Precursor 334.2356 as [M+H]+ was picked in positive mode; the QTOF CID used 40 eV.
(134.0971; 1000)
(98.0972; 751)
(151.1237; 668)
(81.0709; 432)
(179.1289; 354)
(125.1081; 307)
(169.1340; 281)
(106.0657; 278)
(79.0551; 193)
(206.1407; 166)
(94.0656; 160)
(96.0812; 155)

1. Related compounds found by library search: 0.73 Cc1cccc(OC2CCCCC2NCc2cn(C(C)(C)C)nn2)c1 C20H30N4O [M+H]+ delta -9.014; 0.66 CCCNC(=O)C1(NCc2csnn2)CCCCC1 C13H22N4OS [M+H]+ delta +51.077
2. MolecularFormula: C16H27N7O
3. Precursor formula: C16H28N7O+
4. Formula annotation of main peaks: 179.1289 C9H15N4+, 98.0972 C6H12N+, 94.0656 C6H8N+, 81.0709 C6H9+, 79.0551 C6H7+
5. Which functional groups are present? alcohol, secondary amine
6. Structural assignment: CC(C)(C)n1cc(CNC2CCCCC2n2cc(CO)nn2)nn1
